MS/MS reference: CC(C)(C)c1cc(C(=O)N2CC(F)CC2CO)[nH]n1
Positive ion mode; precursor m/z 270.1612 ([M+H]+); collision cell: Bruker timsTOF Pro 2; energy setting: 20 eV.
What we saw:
102.072 = 86 | 120.083 = 3 | 151.087 = 46 | 252.152 = 17 | 270.162 = 100
